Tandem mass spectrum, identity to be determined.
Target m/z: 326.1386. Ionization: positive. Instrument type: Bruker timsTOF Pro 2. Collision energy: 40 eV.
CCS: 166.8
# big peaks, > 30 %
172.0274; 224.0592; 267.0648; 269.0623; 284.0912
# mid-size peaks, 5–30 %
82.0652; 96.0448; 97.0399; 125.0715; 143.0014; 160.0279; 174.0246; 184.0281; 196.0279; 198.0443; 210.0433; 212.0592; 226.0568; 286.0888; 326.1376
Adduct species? [M+H]+. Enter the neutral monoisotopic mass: 325.1306. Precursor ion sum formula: C14H21ClN5O2+. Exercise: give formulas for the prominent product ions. 284.0912 C11H15ClN5O2+; 267.0648 C11H12ClN4O2+; 224.0592 C10H11ClN3O+. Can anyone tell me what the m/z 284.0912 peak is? C11H15ClN5O2+. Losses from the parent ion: C3H6 (propene) to 284.0912. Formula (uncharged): C14H20ClN5O2. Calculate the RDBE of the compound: 7. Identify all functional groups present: methoxy; aniline nitrogen; urea; piperidine; pyrimidine; aryl chloride. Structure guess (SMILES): COc1ncc(Cl)c(N2CCC3C(C2)NC(=O)N3C(C)C)n1.
